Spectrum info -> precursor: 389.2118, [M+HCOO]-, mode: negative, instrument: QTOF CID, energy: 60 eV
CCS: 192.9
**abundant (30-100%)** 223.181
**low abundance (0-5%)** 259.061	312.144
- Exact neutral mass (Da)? 344.2134
- Give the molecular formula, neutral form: C17H32N2O3S
- What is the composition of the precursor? C18H33N2O5S-
- Which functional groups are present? amide, sulfone, tertiary amine
- What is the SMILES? CCN(CC(=O)NC(C)C1CC2CCC1C2)C(C)CS(C)(=O)=O
